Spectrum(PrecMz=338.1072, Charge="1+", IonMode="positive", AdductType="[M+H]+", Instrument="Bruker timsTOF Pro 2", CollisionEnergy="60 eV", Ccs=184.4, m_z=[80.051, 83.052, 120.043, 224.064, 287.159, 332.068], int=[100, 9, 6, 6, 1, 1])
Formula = C14H13F2N5O3
Smiles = N#CC1(c2nc(-c3cnc(OCC(F)F)cn3)no2)CCOCC1
Name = 4-{3-[5-(2,2-difluoroethoxy)pyrazin-2-yl]-1,2,4-oxadiazol-5-yl}oxane-4-carbonitrile
